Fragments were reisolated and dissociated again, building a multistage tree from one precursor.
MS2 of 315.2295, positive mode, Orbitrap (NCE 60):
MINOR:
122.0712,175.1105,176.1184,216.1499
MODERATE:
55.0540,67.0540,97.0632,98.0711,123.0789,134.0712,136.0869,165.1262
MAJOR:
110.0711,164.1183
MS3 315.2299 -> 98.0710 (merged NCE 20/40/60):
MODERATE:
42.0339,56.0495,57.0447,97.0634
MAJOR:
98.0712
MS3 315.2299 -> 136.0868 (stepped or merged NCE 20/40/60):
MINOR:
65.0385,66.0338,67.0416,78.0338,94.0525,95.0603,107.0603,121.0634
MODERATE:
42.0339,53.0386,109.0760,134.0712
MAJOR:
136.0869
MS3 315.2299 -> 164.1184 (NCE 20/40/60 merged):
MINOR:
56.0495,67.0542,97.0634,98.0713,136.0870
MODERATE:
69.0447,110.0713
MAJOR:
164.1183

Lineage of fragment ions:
C17H27N6+ -(C13H19N3)-> C4H8N3+
C17H27N6+ -(C10H17N3)-> C7H10N3+
C17H27N6+ -(C8H13N3)-> C9H14N3+
ADDUCT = [M+H]+
FORMULA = C17H26N6
SMILES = n1(C)cnnc1CC1CCN(c2cc(CC(C)C)ncn2)CC1
